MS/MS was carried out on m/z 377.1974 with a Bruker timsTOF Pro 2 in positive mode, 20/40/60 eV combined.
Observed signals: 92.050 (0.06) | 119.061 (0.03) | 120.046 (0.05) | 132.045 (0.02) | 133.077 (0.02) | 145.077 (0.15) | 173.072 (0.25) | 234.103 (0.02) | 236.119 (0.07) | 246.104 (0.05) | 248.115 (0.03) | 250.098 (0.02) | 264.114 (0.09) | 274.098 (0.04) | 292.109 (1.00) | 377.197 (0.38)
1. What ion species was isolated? [M+H]+
2. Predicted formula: C22H24N4O2
3. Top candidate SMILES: Cc1cccn2c(=O)cc(CNc3ccccc3C(=O)N3CCCCC3)nc12
